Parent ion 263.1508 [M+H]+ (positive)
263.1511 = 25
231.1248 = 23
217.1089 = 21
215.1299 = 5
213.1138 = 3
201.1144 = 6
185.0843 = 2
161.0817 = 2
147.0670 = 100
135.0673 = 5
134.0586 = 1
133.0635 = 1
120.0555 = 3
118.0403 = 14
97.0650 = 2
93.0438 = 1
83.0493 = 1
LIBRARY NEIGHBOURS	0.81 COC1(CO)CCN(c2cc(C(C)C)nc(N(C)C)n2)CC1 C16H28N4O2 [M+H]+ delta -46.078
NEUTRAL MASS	262.1430
CANDIDATE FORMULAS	C13H18N4O2 (+2.1 ppm), C12H23ClN2O2 (-4.9 ppm), C8H19ClN8 (+5.4 ppm), C8H18F4N4O (+7.1 ppm), C12H22O6 (+7.2 ppm); 8 CHNOPSFCl formulas within 10 ppm
FORMULA	C13H18N4O2
PRECURSOR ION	C13H19N4O2+
FRAGMENTS	231.1248 C12H15N4O+, 217.1089 C11H13N4O+, 201.1144 C11H13N4+, 147.0670 C7H7N4+, 118.0403 C6H4N3+
SMILES	COC1(CO)CCN(c2ncnc3[nH]ccc23)CC1
INSTRUMENT	Bruker timsTOF Pro 2
COLLISION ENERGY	40 eV
CCS	160.4
